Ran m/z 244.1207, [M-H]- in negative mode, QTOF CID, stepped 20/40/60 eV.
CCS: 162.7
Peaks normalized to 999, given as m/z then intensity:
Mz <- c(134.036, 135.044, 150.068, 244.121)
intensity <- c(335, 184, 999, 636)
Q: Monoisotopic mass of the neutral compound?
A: 245.1277
Q: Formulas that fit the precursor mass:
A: C12H15N5O (+1.3 ppm), C12H23NS2 (+3.2 ppm), C9H16FN5O2 (-3.4 ppm), C11H20ClN3O (-6.2 ppm), C11H19NO5 (+6.7 ppm); 8 CHNOPSFCl formulas within 10 ppm
Q: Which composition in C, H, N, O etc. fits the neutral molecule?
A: C12H15N5O
Q: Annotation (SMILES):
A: n1cc(C(=O)Nc2cc(C(C)C)n[nH]2)ncc1C
